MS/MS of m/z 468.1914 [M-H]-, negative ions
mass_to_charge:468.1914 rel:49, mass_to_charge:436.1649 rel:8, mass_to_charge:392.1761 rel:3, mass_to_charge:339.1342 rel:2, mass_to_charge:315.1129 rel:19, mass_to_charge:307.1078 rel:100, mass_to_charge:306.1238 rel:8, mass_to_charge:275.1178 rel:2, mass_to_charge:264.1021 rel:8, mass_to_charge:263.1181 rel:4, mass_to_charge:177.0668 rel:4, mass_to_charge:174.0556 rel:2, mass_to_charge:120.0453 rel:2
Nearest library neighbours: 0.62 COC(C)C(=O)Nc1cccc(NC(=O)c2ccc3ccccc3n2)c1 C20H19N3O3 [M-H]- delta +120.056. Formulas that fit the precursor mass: C19H34F2N3O4PS (+2.4 ppm), C28H27N3O4 (-3.2 ppm), C16H34ClF2N3O8 (-3.4 ppm), C16H33F2NO12 (+3.4 ppm), C21H41ClNO2PS2 (-3.9 ppm); 100 CHNOPSFCl formulas within 5 ppm. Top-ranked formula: C28H27N3O4. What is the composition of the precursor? C28H26N3O4-. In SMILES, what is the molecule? O=C(NC(Cc1c[nH]c2ccccc12)C(=O)NC(Cc1ccccc1)C(=O)OC)c1ccccc1. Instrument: Orbitrap ID-X. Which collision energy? NCE 20.
